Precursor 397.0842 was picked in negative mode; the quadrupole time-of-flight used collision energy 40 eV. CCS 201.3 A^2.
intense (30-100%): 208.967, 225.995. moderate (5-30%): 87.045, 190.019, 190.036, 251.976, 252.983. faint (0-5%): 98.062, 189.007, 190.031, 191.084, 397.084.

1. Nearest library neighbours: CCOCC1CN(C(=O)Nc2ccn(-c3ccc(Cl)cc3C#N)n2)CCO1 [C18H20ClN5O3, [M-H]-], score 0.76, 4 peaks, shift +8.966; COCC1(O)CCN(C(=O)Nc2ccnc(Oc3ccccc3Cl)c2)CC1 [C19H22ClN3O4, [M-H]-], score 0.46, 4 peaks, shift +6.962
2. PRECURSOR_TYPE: [M-H]-
3. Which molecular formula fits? C17H20Cl2N4O3
4. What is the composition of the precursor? C17H19Cl2N4O3-
5. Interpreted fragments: 251.976 C10H4Cl2N3O-, 225.995 C9H6Cl2N3-, 208.967 C9H3Cl2N2-
6. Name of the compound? N-[1-(2,4-dichlorophenyl)-1H-pyrazol-3-yl]-2-(ethoxymethyl)morpholine-4-carboxamide
7. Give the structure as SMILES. CCOCC1CN(C(=O)Nc2ccn(-c3ccc(Cl)cc3Cl)n2)CCO1
